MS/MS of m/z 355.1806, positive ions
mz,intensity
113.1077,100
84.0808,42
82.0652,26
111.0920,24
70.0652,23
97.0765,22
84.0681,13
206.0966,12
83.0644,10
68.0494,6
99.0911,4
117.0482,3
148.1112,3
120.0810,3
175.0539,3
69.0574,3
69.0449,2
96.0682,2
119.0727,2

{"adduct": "[M+H]+", "formula": "C16H26N4O3S", "rdbe": "6", "smiles": "CCc1ccc(NC(=O)C(C)N2CCN(S(=O)(=O)NC)CC2)cc1", "instrument": "Bruker timsTOF Pro 2", "collision_energy": "60 eV", "ccs": "192.8"}
